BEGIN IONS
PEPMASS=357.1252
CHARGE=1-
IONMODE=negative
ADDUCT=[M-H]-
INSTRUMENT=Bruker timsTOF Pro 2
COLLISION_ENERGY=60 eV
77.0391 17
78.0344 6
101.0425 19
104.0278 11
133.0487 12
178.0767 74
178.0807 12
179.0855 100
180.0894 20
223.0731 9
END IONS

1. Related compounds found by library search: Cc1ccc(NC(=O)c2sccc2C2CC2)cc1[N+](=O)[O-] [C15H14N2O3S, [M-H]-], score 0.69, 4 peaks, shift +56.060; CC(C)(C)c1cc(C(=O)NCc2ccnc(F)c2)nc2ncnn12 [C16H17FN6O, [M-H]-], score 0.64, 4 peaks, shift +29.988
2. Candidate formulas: C16H32Cl2S2 (+0.6 ppm), C22H18N2O3 (+2.0 ppm), C13H26O9S (+7.6 ppm), C27H18O (-9.2 ppm), C19H20ClFN4 (-10.0 ppm); 94 CHNOPSFCl formulas within 10 ppm
3. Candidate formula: C22H18N2O3
4. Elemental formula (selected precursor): C22H17N2O3-
5. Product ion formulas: 178.0807 C14H10-, 104.0278 C7H4O-, 101.0425 C8H5-, 78.0344 C5H4N-, 77.0391 C6H5-
6. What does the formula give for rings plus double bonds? 15
7. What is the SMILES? O=C(NCc1ccccn1)c1ccc2c(c1)CC(c1ccccc1)OC2=O
